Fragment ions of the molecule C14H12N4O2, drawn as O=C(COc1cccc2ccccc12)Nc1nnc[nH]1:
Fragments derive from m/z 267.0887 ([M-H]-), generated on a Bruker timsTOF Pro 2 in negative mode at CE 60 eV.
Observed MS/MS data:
{109.0160;120 [C3HN4O-] 115.0547;128 [C9H7-] 143.0502;1000 [C10H7O-] 167.0619;60}
